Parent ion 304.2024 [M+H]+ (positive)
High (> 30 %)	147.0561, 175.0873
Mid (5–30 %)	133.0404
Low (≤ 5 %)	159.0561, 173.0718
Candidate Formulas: C10H25N9S (-0.8 ppm), C17H25N3O2 (+1.5 ppm), C12H26ClN7 (+4.3 ppm); 10 CHNOPSFCl formulas within 10 ppm
Formula: C17H25N3O2
Precursor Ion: C17H26N3O2+
Smiles: O=C(Nc1cnc2c(c1)CCCC2)N1CCCC(CO)CC1
Instrument: Bruker timsTOF Pro 2
Collision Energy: 60 eV
Ccs: 181.1
